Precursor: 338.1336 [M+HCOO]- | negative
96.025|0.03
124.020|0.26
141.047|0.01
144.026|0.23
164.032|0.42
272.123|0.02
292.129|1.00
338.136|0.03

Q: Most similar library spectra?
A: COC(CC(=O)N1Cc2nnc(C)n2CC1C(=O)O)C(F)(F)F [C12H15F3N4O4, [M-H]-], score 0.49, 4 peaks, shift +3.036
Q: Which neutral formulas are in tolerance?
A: C12H18F3N3O2 (+1.0 ppm), C8H20N7O3P (-3.8 ppm), C14H19N3O4 (-7.4 ppm); 20 CHNOPSFCl formulas within 10 ppm
Q: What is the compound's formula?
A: C12H18F3N3O2
Q: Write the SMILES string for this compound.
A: FC(F)(F)CN1CC(NC(=O)NCC=C(C)C)CC1=O
Q: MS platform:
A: Bruker timsTOF Pro 2
Q: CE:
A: stepped 20/40/60 eV
Q: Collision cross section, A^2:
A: 178.6
